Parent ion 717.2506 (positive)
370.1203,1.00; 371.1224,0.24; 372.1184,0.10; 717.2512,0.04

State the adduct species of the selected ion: [2M+Na]+
What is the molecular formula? C17H21N3O3S
Instrument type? Bruker timsTOF Pro 2
Energy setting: 20/40/60 eV combined
Collision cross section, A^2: 258.8
